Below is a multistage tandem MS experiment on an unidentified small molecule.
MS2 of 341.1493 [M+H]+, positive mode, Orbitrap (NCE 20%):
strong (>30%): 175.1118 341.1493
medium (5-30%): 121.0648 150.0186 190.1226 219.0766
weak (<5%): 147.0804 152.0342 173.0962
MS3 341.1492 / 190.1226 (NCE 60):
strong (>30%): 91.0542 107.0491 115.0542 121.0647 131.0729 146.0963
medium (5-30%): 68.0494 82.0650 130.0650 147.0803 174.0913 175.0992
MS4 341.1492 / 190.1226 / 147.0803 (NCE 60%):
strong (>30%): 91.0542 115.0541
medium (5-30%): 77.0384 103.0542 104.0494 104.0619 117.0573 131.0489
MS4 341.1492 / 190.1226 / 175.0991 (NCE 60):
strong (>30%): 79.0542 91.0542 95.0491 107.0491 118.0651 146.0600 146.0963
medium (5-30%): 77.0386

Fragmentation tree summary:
C19H21N2O4+, minus C7H5NO3 gives C12H16NO+, minus C2H5N gives C10H11O+
C19H21N2O4+, minus C7H5NO3 gives C12H16NO+, minus CH3 gives C11H13NO+
Elemental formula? C19H20N2O4
2D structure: COc1cccc(CC2CCCN2C(=O)c2cncc(C(=O)O)c2)c1
